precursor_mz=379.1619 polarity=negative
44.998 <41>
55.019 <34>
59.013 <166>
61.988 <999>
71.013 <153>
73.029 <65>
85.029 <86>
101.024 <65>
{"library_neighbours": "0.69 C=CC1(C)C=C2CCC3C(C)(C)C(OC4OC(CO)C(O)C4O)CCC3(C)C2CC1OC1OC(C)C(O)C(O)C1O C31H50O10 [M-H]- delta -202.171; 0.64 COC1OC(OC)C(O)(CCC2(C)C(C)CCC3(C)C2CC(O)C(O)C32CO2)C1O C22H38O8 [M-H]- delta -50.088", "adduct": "[M-H]-", "formula": "C16H28O10", "class": "Carbohydrates and carbohydrate conjugates", "np_class": "Terpenoids / Monoterpenoids", "smiles": "C=CC(C)(C)OC1OC(COC2OCC(O)(CO)C2O)C(O)C(O)C1O", "reported_from": "Glehnia littoralis", "instrument": "Orbitrap ID-X", "collision_energy": "NCE 60%"}
